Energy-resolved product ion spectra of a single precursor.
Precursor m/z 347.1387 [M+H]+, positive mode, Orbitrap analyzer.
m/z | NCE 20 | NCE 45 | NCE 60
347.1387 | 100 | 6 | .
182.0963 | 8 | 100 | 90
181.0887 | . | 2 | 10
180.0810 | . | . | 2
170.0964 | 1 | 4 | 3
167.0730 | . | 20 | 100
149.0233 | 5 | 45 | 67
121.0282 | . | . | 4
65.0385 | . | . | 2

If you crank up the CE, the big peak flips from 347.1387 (C21H19N2O3+) to 167.0730 (C12H9N+).
{"fragments": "182.0963 C13H12N+; 167.0730 C12H9N+; 149.0233 C8H5O3+", "formula": "C21H18N2O3", "smiles": "Cc1cccc(-c2ncccc2CNC(=O)c2ccc3c(c2)OCO3)c1", "name": "N-{[2-(3-METHYLPHENYL)PYRIDIN-3-YL]METHYL}-2H-1,3-BENZODIOXOLE-5-CARBOXAMIDE"}
